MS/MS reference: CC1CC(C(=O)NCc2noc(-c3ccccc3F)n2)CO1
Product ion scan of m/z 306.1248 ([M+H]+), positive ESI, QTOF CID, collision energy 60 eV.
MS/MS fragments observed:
#m/z (Th),RelativeIntensity,Annotation
65.040,4,
67.055,28,C5H7+
74.016,6,
75.024,11,
83.050,89,C5H7O+
85.065,6,C5H9O+
95.030,74,C6H4F+
102.034,5,
121.033,31,
123.024,100,
146.041,18,
147.048,37,
CCS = 168.0
